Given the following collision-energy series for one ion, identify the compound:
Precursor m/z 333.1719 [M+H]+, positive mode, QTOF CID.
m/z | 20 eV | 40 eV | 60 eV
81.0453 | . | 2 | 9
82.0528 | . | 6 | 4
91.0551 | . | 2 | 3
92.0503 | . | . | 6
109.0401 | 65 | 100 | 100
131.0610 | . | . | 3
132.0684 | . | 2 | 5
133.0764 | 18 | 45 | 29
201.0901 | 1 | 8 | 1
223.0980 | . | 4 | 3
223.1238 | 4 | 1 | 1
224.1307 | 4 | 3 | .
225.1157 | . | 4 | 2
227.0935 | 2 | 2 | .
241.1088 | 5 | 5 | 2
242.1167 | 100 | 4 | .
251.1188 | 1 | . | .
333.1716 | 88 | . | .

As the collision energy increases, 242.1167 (C13H14N4O+) gives way to 109.0401 (C5H5N2O+) as the dominant ion.
Which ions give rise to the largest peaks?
242.1167 C13H14N4O+, 133.0764 C8H9N2+, 109.0401 C5H5N2O+
Which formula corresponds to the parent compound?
C20H20N4O
Structure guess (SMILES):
Cn1cnc(C(=O)N2CCN(Cc3ccccc3)c3ccccc32)c1
